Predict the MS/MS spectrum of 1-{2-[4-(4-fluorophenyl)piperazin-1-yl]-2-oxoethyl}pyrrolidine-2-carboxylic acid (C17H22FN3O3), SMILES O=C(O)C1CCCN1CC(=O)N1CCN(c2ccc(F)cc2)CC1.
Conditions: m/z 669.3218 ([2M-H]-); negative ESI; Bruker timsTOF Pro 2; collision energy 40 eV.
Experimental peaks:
- intense (30-100%): 334.157 [C17H21FN3O3-]
- moderate (5-30%): 154.051 [C7H8NO3-]	126.056 [C6H8NO2-]
Ion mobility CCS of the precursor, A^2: 249.2
